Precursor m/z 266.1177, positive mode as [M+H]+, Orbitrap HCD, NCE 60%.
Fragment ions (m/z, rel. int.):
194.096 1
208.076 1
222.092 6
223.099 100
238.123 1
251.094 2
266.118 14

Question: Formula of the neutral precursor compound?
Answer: C17H15NO2
Question: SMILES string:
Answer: COc1ccc2c(-c3ccc(O)c(C)c3)ccnc2c1
